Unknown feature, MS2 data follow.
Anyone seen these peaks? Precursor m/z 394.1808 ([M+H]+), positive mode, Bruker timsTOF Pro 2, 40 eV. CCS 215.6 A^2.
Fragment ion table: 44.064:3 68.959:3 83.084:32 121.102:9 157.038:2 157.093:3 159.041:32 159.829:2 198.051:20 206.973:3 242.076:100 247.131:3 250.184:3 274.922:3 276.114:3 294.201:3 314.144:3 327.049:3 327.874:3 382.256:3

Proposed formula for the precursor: C19H26ClFN5O+. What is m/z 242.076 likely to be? C12H14ClFNO+. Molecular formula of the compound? C19H25ClFN5O. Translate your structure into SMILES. CC(c1nnnn1C1CCCCC1)N1CCOC(c2ccc(F)c(Cl)c2)C1.
